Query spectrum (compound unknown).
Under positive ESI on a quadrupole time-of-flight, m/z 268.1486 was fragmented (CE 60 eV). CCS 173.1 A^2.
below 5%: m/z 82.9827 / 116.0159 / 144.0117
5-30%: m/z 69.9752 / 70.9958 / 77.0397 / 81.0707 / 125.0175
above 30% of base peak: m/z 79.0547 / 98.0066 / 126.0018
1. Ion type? [M+H]+
2. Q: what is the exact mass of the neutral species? 267.1405
3. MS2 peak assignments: 126.0018 C5H4NOS+, 98.0066 C4H4NS+, 79.0547 C6H7+
4. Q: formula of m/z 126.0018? C5H4NOS+
5. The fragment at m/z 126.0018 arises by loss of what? C8H18N2
6. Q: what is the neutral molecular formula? C13H21N3OS
7. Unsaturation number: 5
8. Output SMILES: Cc1cc(C(=O)NC2CCC(N(C)C)CC2)ns1
